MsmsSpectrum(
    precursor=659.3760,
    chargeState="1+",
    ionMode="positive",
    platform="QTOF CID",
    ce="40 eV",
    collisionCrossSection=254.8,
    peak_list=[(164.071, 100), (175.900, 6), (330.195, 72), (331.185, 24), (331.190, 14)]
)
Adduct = [2M+H]+
Formula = C17H23N5O2
Fragments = 164.071 C9H10NO2+
Smiles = CCOc1nc(C)ccc1C(=O)N1CCCC(Cn2cncn2)C1
Name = 2-ethoxy-6-methyl-3-{3-[(1H-1,2,4-triazol-1-yl)methyl]piperidine-1-carbonyl}pyridine
